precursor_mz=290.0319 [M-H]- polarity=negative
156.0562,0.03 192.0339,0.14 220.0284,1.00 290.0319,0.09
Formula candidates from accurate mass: C11H9ClF3N3O (+1.9 ppm), C10H9F3N3O2P (+2.5 ppm), C11H12ClF2N3S (-5.8 ppm), C9H13F4NOS2 (+5.9 ppm), C14H5F4N3 (-9.6 ppm); 52 CHNOPSFCl formulas within 10 ppm
Elemental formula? C11H9ClF3N3O
Elemental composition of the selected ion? C11H8ClF3N3O-
Interpreted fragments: 220.0284 C10H7ClN3O-, 192.0339 C9H7ClN3-
Functional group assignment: alcohol; pyridine; trifluoromethyl; aryl chloride
Translate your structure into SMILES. OC(CNc1ccc2cc(Cl)cnc2n1)C(F)(F)F
Proper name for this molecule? (2R)-3-[(6-chloro-1,8-naphthyridin-2-yl)amino]-1,1,1-trifluoropropan-2-ol
Instrument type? Bruker timsTOF Pro 2
Collision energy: 20 eV
Collision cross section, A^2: 155.2
